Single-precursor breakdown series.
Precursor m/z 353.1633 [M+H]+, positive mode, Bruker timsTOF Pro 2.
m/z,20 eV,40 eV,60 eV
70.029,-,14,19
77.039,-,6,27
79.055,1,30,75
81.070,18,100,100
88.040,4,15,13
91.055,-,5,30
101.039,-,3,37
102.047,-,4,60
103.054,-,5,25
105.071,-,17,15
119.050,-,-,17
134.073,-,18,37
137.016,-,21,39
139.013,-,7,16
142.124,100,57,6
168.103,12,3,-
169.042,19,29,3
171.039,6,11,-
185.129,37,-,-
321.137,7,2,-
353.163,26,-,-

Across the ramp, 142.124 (C8H16NO+) is the base peak at the low end and 81.070 (C6H9+) at the high end.
fragments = 185.129 C9H17N2O2+; 169.042 C9H10ClO+; 168.103 C9H14NO2+; 142.124 C8H16NO+; 137.016 C8H6Cl+; 119.050 C8H7O+; 105.071 C8H9+; 103.054 C8H7+
formula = C18H25ClN2O3
smiles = COCC(NC(=O)N1CCOCC2(CCC2)C1)c1ccc(Cl)cc1
name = N-[1-(4-chlorophenyl)-2-methoxyethyl]-6-oxa-9-azaspiro[3.6]decane-9-carboxamide
